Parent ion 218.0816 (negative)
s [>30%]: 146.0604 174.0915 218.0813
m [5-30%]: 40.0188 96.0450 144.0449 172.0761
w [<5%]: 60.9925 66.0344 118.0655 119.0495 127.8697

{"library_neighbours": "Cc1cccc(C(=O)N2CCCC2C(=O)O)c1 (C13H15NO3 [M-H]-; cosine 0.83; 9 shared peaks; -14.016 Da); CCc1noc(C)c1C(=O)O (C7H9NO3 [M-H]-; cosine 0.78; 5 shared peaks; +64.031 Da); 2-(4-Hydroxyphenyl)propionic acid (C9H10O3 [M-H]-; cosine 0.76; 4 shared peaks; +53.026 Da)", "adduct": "[M-H]-", "formula": "C12H13NO3", "neutral_losses": "CO2 (carbon dioxide) to 174.0915; CH2O2 (formic acid (or H2O + CO)) to 172.0761", "smiles": "O=C(O)C1CCCN1C(=O)c1ccccc1", "instrument": "Orbitrap ID-X", "collision_energy": "merged NCE 20/30/60"}
